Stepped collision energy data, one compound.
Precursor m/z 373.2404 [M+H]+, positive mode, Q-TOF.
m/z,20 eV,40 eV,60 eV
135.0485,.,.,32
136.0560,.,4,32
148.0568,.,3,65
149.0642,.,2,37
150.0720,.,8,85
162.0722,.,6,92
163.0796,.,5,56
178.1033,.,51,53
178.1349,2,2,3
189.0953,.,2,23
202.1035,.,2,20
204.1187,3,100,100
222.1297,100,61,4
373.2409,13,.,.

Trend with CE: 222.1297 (C13H17FNO+) dominant early, 204.1187 (C13H15FN+) dominant late.
1. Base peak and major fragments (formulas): 222.1297 C13H17FNO+; 204.1187 C13H15FN+; 202.1035 C13H13FN+; 189.0953 C12H12FN+; 178.1033 C11H13FN+; 163.0796 C10H10FN+; 162.0722 C10H9FN+; 150.0720 C9H9FN+
2. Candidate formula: C21H29FN4O
3. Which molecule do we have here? 1-(2-{1-[(4-tert-butylpyrimidin-2-yl)amino]ethyl}-4-fluorophenyl)piperidin-4-ol
4. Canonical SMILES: CC(Nc1nccc(C(C)(C)C)n1)c1cc(F)ccc1N1CCC(O)CC1
